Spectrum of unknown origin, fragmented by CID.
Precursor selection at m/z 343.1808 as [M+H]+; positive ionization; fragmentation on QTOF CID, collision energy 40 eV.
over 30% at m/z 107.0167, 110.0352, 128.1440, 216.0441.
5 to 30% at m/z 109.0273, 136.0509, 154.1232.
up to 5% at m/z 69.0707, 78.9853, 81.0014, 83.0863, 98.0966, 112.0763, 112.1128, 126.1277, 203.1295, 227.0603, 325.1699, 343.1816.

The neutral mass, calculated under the [M+H]+ assumption, is 343.1808 - 1.0073 = 342.1735 Da.
Accurate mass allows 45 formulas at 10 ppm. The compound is C15H26N4O3S (+2.8 ppm, 5 rings plus double bonds).
MS2 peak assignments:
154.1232 C9H16NO+, loss of C6H11N3O2S
136.0509 C6H6N3O+, loss of C9H21NO2S
128.1440 C8H18N+, loss of C7H9N3O3S
110.0352 C4H4N3O+, loss of C11H23NO2S
107.0167 C3H7O2S+, loss of C12H20N4O
83.0863 C6H11+, loss of C9H16N4O3S
81.0014 CH5O2S+, loss of C14H22N4O
Product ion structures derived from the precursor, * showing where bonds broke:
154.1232 *C(=O)N1CCC(C)CC(C)C1
136.0509 *CCn1ccc(NC(*)=O)n1
128.1440 *N1CCC(C)CC(C)C1
110.0352 *C(=O)Nc1ccn(*)n1
Candidate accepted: CC1CCN(C(=O)Nc2ccn(CCS(C)(=O)=O)n2)CC(C)C1, C15H26N4O3S.
